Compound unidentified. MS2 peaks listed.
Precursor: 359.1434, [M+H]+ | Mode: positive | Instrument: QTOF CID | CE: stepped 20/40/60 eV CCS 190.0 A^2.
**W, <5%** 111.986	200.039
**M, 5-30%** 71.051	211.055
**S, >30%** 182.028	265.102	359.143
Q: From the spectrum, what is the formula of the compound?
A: C19H22N2O3S
Q: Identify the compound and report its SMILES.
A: c1(OC2CCN(C(=O)c3csc(C4CCCO4)n3)CC2)ccccc1
